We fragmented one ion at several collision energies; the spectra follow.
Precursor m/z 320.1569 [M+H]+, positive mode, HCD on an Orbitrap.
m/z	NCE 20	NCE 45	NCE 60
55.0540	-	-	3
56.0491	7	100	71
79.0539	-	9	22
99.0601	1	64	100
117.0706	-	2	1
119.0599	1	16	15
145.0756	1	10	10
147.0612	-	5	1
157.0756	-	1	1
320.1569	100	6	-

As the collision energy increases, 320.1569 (C17H20F2N3O+) gives way to 99.0601 (C6H8F+) as the dominant ion.
1. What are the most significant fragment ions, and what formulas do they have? 145.0756 C9H9N2+, 119.0599 C7H7N2+, 99.0601 C6H8F+, 79.0539 C6H7+, 56.0491 C3H6N+
2. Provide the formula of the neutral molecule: C17H19F2N3O
3. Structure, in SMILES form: O=C(C1CCC(F)(F)CC1)N1CC(n2cnc3ccccc32)C1
